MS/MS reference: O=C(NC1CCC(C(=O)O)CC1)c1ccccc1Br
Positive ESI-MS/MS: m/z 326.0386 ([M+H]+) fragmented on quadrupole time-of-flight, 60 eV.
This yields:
strong (>30%): 154.950 182.944
medium (5-30%): 77.040
weak (<5%): 75.023 81.071
CCS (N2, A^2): 160.7
